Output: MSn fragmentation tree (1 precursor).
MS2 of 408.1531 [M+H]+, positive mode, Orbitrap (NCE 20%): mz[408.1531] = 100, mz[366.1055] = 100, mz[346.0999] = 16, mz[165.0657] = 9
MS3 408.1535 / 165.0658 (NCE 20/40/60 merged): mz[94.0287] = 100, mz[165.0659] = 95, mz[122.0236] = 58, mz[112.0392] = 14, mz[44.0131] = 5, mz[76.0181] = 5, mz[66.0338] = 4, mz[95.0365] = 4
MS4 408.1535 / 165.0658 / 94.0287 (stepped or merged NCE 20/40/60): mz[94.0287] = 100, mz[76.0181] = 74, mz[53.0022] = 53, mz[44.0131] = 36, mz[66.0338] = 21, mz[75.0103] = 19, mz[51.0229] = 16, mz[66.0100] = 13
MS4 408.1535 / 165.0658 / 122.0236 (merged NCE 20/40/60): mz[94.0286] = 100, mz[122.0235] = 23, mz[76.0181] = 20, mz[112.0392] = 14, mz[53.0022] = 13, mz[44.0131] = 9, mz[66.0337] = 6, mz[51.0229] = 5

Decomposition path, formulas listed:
C20H21F3N3O3+, minus C12H12F3NO gives C8H9N2O2+, minus C3H5NO gives C5H4NO+
C20H21F3N3O3+, minus C12H12F3NO gives C8H9N2O2+, minus C2H5N gives C6H4NO2+
Chemical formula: C20H20F3N3O3
Identify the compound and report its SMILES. CC(C)Oc1cncc(C(=O)N2CCNC(=O)C2c2ccc(C(F)(F)F)cc2)c1
